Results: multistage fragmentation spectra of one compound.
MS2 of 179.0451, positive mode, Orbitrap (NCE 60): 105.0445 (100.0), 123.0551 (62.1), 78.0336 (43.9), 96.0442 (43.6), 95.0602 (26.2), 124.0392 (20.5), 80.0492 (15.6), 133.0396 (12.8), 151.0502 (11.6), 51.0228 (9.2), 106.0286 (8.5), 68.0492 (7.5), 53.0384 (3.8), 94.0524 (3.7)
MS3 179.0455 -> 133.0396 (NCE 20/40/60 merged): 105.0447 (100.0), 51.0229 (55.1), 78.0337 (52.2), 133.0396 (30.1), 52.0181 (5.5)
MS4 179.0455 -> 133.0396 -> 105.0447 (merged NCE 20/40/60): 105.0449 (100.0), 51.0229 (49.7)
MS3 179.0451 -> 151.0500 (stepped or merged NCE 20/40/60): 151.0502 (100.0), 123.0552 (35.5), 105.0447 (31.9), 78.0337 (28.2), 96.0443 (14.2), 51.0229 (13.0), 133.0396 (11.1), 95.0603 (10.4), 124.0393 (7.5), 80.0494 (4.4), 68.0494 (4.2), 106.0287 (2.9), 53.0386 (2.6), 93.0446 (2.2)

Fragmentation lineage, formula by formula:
C8H7N2O3+ -(CH2O2)-> C7H5N2O+ -(CO)-> C6H5N2+
C8H7N2O3+ -(CO)-> C7H7N2O2+
Which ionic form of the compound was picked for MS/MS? [M+H]+. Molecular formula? C8H6N2O3. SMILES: O=C1Cc2c(C(=O)O)ccnc2N1.
